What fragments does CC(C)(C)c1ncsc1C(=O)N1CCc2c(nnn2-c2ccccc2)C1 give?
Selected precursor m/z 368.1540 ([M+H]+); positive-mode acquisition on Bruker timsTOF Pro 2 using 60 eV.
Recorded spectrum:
140.053 (999, C7H10NS+), 113.043 (792), 184.064 (746), 128.058 (709), 77.039 (582, C6H5+), 126.038 (424, C6H8NS+), 156.078 (415), 154.066 (378), 117.058 (372), 125.030 (348, C6H7NS+), 96.082 (340), 107.074 (337), 197.074 (336, C9H13N2OS+), 106.066 (325), 143.074 (302), 127.051 (300)
